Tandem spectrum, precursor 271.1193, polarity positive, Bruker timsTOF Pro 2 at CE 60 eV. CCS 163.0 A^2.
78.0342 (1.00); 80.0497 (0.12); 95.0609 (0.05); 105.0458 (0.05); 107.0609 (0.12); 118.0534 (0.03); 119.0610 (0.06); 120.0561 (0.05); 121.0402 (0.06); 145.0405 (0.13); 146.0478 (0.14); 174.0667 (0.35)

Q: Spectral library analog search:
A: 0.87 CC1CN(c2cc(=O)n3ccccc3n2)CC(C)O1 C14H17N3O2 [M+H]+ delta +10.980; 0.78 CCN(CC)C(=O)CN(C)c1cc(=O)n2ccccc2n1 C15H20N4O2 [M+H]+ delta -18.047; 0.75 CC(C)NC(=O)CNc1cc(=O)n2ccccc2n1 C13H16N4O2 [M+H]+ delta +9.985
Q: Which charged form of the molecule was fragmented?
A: [M+H]+
Q: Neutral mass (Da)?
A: 270.1117
Q: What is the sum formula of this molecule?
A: C14H14N4O2
Q: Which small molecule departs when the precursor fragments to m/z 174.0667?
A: C5H7NO
Q: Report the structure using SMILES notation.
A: O=C1CN(c2cc(=O)n3ccccc3n2)CC2(CC2)N1
